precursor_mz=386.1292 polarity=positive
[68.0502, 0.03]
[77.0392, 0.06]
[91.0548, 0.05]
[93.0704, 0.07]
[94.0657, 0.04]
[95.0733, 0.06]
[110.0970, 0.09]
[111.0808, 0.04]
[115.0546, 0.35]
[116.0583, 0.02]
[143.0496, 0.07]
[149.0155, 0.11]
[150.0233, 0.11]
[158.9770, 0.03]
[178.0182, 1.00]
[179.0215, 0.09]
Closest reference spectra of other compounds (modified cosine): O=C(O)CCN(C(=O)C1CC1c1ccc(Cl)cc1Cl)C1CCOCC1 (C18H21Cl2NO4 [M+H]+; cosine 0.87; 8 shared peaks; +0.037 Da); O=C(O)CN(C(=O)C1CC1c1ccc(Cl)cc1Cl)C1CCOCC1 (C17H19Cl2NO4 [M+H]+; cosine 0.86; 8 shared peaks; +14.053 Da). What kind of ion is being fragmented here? [M+H]+. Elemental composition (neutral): C19H25Cl2NO3. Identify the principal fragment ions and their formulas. 150.0233 C9H7Cl+; 149.0155 C9H6Cl+; 143.0496 C10H7O+; 115.0546 C9H7+; 110.0970 C7H12N+; 95.0733 C6H9N+; 93.0704 C7H9+; 77.0392 C6H5+. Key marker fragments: 91.0548 = benzyl/tropylium; 77.0392 = phenyl. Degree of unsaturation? 7. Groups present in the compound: amide; alcohol; benzene ring; aryl chloride. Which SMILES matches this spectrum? CCOC1CC(O)(CNC(=O)C2CC2c2cccc(Cl)c2Cl)C1(C)C. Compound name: 2-(2,3-dichlorophenyl)-N-[(3-ethoxy-1-hydroxy-2,2-dimethylcyclobutyl)methyl]cyclopropane-1-carboxamide. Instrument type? Bruker timsTOF Pro 2. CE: 60 eV. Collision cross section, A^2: 191.0.
